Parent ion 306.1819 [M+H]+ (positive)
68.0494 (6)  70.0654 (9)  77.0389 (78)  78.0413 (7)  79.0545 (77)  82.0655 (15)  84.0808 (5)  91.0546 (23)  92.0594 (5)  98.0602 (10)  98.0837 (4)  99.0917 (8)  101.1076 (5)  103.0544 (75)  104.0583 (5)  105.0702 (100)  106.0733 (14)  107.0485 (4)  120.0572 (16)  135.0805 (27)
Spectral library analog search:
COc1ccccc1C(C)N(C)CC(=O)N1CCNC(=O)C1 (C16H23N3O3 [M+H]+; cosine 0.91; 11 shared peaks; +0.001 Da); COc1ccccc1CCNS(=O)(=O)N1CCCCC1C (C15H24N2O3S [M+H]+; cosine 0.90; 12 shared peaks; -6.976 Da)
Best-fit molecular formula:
C16H23N3O3
Q: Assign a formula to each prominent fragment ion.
135.0805 C9H11O+; 105.0702 C8H9+; 103.0544 C8H7+; 98.0602 C5H8NO+; 91.0546 C7H7+; 82.0655 C5H8N+; 79.0545 C6H7+; 77.0389 C6H5+
Any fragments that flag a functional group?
91.0546 = benzyl/tropylium, 77.0389 = phenyl
Give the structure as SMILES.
CCc1ccccc1OCC(=O)N1CCCN(C(N)=O)CC1
Identify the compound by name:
4-[2-(2-ethylphenoxy)acetyl]-1,4-diazepane-1-carboxamide
MS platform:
Bruker timsTOF Pro 2
CE:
60 eV
Collision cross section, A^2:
171.6
